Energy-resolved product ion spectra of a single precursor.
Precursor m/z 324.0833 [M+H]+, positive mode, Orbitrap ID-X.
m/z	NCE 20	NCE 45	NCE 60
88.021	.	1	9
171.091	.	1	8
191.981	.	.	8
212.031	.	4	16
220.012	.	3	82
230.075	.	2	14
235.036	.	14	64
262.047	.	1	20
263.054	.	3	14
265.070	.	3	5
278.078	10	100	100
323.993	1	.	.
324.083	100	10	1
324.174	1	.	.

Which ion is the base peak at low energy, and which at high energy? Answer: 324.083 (C14H18N3O2S2+) and 278.078 (C13H16N3S2+), respectively.
Fragments	278.078 C13H16N3S2+; 262.047 C12H12N3S2+; 235.036 C11H11N2S2+; 230.075 C12H12N3S+; 220.012 C10H8N2S2+
Formula	C14H17N3O2S2
Smiles	CSc1nc(N(C)CC(=O)O)c2c3c(sc2n1)CCCC3
